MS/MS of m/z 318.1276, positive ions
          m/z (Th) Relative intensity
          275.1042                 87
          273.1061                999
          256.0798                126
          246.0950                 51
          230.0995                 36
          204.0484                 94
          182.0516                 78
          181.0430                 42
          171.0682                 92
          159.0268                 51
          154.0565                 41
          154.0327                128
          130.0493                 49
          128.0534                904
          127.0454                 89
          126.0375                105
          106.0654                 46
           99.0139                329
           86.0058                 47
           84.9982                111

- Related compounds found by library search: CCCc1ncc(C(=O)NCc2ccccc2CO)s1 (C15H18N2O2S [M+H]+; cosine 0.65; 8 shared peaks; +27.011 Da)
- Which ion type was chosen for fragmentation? [M+H]+
- What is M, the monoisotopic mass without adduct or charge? 317.1198
- So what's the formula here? C16H19N3O2S
- Exercise: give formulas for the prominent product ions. 273.1061 C15H17N2OS+, 128.0534 C6H10NS+, 99.0139 C4H5NS+
- So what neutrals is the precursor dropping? CH3NO (formamide (or NH3 + CO)) to 273.1061
- Please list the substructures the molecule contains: amide, benzene ring, thiazole
- Structure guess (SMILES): c1(CC(NC(=O)c2cnc(CCC)s2)C(N)=O)ccccc1
- Instrument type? Bruker timsTOF Pro 2
- CE: 40 eV
- CCS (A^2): 181.8
